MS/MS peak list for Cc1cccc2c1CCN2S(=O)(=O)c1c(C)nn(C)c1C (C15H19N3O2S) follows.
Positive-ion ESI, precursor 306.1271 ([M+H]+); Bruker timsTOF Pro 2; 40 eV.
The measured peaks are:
data <- data.frame(mz = c(94.0655, 95.0610, 109.0768, 110.0845, 111.0918, 117.0581, 118.0655, 132.0817, 133.0894, 158.0518, 175.0544),
  intensity = c(0.054, 0.029, 0.131, 1.000, 0.468, 0.112, 0.093, 0.505, 0.428, 0.051, 0.360))
